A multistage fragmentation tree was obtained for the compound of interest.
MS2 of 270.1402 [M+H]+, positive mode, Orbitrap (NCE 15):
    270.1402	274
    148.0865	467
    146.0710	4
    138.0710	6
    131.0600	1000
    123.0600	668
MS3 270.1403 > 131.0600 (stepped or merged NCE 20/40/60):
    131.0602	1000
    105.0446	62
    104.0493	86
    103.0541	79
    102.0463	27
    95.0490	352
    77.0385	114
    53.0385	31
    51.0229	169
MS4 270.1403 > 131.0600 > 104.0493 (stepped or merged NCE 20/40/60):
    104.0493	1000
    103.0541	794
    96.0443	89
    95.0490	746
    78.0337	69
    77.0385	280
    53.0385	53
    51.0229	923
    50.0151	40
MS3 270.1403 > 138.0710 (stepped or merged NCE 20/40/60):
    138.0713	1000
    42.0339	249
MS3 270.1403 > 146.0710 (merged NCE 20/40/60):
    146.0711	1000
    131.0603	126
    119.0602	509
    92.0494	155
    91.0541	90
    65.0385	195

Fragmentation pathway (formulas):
C16H17FN3+ -(C8H10FN)-> C8H7N2+ -(CHN)-> C7H6N+
C16H17FN3+ -(C8H8N2)-> C8H9FN+
C16H17FN3+ -(C8H9F)-> C8H8N3+
Formula	C16H16FN3
Smiles	CC(NCc1ccc2cn[nH]c2c1)c1ccccc1F
